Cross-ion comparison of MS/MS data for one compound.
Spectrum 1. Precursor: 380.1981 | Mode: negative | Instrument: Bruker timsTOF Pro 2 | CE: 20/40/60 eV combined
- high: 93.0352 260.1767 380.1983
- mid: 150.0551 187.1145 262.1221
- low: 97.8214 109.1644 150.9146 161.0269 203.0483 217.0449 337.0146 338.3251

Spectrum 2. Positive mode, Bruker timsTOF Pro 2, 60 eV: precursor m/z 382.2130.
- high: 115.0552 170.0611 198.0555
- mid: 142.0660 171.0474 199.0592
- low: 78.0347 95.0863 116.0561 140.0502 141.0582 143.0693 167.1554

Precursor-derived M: 381.2054 from 380.1981 as [M-H]-, 381.2057 from 382.2130 as [M+H]+.
{"formula": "C22H27N3O3", "fragments": "from the [M+H]+ precursor, 198.0555 C12H8NO2+; 170.0611 C11H8NO+; 142.0660 C10H8N+", "smiles": "CNC(=O)CC1(CNC(=O)c2ccccc2Oc2cccnc2)CCCCC1"}
